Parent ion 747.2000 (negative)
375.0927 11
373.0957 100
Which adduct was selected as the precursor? [2M-H]-. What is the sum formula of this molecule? C19H19ClN2O4. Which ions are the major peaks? 373.0957 C19H18ClN2O4-. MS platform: Bruker timsTOF Pro 2. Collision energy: 20 eV. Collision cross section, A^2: 256.6.
